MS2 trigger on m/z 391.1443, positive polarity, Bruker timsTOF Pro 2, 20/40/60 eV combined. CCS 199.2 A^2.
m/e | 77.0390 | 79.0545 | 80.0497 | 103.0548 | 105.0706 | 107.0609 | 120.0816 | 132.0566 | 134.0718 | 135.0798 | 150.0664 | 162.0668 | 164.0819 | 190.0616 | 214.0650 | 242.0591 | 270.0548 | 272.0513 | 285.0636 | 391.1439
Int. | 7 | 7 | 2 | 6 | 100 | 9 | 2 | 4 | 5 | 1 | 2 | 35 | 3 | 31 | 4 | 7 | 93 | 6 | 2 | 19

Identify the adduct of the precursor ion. [M+H]+. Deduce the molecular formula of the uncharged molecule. C18H22N4O4S. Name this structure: 2-{7-methanesulfonyl-4-oxo-3H,4H,5H,6H,7H,8H-pyrido[3,4-d]pyrimidin-3-yl}-N-[(2-methylphenyl)methyl]acetamide. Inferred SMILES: Cc1ccccc1CNC(=O)Cn1cnc2c(c1=O)CCN(S(C)(=O)=O)C2.
